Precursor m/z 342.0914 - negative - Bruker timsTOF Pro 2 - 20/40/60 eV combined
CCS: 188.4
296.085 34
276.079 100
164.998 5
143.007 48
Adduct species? [M+HCOO]-. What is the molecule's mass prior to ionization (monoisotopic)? 297.0932. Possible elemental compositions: C15H17ClFNO2 (0.0 ppm), C8H16F5N3OS (-0.8 ppm), C17H16NO2P (+4.5 ppm), C9H17F5NO2P (+5.0 ppm), C21H12FN (-7.3 ppm); 35 CHNOPSFCl formulas within 10 ppm. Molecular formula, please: C15H17ClFNO2. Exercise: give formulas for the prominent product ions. 296.085 C15H16ClFNO2-, 276.079 C15H15ClNO2-, 143.007 C7H5ClF-. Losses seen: CH2O2 (formic acid from the adduct) to 296.085. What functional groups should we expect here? amide, benzene ring, aryl fluoride, aryl chloride. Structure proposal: C1C(NC(=O)Cc2cccc(Cl)c2F)C12CCOCC2.
